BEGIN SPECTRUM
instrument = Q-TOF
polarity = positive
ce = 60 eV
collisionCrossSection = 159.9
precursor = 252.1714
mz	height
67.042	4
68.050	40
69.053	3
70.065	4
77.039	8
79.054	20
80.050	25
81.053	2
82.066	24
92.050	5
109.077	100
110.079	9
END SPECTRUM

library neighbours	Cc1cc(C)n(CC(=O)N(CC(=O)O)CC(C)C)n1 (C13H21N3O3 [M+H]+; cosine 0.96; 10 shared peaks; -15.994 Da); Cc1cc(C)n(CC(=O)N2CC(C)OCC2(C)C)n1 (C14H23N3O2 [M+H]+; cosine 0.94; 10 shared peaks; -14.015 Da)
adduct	[M+H]+
neutral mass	251.1634
candidate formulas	C10H22FN3O3 (-1.6 ppm), C13H21N3O2 (+3.0 ppm), C11H26NO3P (-3.6 ppm), C12H26ClNO2 (-4.3 ppm), C8H22ClN7 (+6.4 ppm)
formula	C13H21N3O2
fragments	109.077 C6H9N2+, 92.050 C6H6N+, 82.066 C5H8N+, 80.050 C5H6N+, 79.054 C6H7+, 70.065 C4H8N+, 68.050 C4H6N+, 67.042 C4H5N+
groups	amide, morpholine, pyrazole
smiles	n1c(C)cc(C)n1CC(=O)N1CC(C)OCC1C
